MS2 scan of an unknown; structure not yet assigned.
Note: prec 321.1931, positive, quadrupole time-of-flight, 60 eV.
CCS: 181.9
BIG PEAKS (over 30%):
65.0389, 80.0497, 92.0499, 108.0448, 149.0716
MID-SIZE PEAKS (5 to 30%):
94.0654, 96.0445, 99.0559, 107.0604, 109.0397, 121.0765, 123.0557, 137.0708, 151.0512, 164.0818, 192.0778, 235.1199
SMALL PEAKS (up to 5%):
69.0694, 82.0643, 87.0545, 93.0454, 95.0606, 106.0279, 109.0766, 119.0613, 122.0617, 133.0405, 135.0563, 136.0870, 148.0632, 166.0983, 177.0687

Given [M+H]+, one obtains M = 321.1931 - 1.0073 = 320.1858 Da.
Mass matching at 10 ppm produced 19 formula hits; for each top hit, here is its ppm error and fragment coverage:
C9H24N10OS +0.9 ppm, 84%
C16H24N4O3 +3.1 ppm, 100%
C10H25N8O2P +6.3 ppm, 82%
C21H24N2O -9.5 ppm, 92%
Peak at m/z 192.0778: consistent with C9H10N3O2+ from C16H24N4O3, impossible for C21H24N2O.
The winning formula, C16H24N4O3, shows a +3.1 ppm deviation and RDBE 7.
Interpreting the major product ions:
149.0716 C8H9N2O+, loss of C8H16N2O2
137.0708 C7H9N2O+, loss of C9H16N2O2
108.0448 C6H6NO+, loss of C10H19N3O2
80.0497 C5H6N+, loss of C11H19N3O3
65.0389 C5H5+, loss of C11H20N4O3
Which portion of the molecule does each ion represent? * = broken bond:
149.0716 *CCc1c(C*)ncn(C)c1=O
The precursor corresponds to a C16H24N4O3 species with structure Cn1cnc2c(c1=O)CCN(C(=O)NCCOC1CCCC1)C2.
